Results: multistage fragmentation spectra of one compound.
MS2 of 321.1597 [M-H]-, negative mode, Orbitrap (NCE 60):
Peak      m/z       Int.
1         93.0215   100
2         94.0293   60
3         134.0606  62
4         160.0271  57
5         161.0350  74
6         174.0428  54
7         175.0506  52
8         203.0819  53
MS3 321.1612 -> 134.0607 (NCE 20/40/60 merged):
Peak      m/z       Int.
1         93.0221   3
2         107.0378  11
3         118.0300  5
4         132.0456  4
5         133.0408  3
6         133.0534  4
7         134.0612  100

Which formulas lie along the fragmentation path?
C20H21N2O2- -(C12H13NO)-> C8H8NO-
{"formula": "C20H22N2O2", "smiles": "Cc1ccccc1C1CC(N(C(=O)c2cncc(O)c2)C2CC2)C1"}
